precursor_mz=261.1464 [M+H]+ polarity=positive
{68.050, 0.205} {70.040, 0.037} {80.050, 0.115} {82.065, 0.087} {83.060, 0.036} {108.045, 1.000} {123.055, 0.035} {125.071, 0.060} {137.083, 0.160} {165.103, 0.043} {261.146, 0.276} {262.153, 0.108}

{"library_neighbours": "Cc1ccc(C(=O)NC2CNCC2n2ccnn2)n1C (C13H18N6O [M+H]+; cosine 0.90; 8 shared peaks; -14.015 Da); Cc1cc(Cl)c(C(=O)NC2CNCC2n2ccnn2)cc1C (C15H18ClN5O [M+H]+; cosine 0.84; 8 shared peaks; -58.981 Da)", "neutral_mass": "260.1386", "formula": "C12H16N6O", "fragments": "137.083 C6H9N4+; 108.045 C6H6NO+; 82.065 C5H8N+; 80.050 C5H6N+; 68.050 C4H6N+", "rdbe": "8", "smiles": "Cn1cccc1C(=O)NC1CNCC1n1ccnn1", "instrument": "Bruker timsTOF Pro 2", "collision_energy": "stepped 20/40/60 eV", "ccs": "157.0"}
